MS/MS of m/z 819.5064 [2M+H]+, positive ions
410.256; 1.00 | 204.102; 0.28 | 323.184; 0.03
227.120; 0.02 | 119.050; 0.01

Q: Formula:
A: C23H31N5O2
Q: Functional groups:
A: amide, tertiary amine, benzene ring, morpholine
Q: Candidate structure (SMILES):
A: CC1c2nnc(C3CCCC3)n2CCN1C(=O)c1ccccc1CN1CCOCC1
Q: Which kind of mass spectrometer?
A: Bruker timsTOF Pro 2
Q: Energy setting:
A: stepped 20/40/60 eV
Q: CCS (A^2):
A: 279.3
